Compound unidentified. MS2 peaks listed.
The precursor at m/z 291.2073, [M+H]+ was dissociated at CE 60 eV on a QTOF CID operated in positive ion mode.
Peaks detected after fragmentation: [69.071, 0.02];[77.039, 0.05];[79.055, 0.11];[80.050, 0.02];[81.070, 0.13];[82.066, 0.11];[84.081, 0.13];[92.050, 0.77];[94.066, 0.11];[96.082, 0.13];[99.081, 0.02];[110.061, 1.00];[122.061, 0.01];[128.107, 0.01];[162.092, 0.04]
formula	C17H26N2O2
smiles	Cc1cccc(OC2CCN(C3CCOCC3C)CC2)n1
name	2-methyl-6-{[1-(3-methyloxan-4-yl)piperidin-4-yl]oxy}pyridine
